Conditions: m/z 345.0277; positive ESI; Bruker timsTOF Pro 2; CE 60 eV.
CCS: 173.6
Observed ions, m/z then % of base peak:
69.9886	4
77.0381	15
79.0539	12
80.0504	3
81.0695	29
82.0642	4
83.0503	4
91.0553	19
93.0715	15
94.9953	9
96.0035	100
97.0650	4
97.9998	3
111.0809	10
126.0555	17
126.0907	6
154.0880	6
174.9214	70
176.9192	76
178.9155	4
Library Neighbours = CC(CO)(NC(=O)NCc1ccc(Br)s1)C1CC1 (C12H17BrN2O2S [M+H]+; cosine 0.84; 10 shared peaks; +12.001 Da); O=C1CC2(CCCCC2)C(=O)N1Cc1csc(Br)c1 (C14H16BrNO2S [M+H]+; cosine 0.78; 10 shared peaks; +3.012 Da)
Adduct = [M+H]+
Formula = C13H17BrN2O2S
Fragments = 174.9214 C5H4BrS+, 96.0035 C5H4S+, 81.0695 C6H9+
Rdbe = 6
Smiles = O=C(NCc1ccc(Br)s1)N1CCC2(CCOC2)C1
